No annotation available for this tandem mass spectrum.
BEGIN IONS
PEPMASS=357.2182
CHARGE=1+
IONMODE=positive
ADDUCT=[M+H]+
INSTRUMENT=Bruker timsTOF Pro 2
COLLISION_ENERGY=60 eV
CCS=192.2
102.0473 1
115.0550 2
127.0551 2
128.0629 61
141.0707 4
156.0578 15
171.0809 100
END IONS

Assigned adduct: [M+H]+. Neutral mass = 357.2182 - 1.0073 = 356.2109 Da.
Accurate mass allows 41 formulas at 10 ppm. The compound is C21H28N2O3 (+2.6 ppm, 9 rings plus double bonds).
Breaking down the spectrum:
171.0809 C12H11O+, loss of C9H18N2O2
156.0578 C11H8O+, loss of C10H21N2O2
141.0707 C11H9+, loss of C10H20N2O3
128.0629 C10H8+, loss of C11H21N2O3
Interpreted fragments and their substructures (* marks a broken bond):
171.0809 *Cc1ccc2cc(OC)ccc2c1
156.0578 *c1ccc2cc(OC)ccc2c1
141.0707 *Cc1ccc2cc(*)ccc2c1
128.0629 *c1ccc2cc(*)ccc2c1
Record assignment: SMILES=COc1ccc2cc(CN3CCCC(O)(CC(=O)N(C)C)C3)ccc2c1; formula=C21H28N2O3
